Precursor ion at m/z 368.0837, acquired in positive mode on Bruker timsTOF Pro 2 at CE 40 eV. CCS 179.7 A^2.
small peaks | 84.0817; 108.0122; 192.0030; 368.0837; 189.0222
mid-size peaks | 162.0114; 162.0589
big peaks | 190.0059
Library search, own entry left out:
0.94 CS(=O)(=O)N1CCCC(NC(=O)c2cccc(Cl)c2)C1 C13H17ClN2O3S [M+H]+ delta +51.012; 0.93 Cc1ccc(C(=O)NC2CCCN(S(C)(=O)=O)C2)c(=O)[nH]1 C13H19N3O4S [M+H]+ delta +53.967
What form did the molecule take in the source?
[M+H]+
Possible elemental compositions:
C16H18ClN3O3S (+1.9 ppm), C18H19Cl2NO3 (+6.1 ppm), C9H12F3N9O2S (-6.1 ppm), C16H15ClFN3O4 (+7.9 ppm); 140 CHNOPSFCl formulas within 10 ppm
Give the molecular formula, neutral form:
C16H18ClN3O3S
Annotated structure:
CS(=O)(=O)N1CCCC1CNC(=O)c1cc(Cl)cc2cccnc12
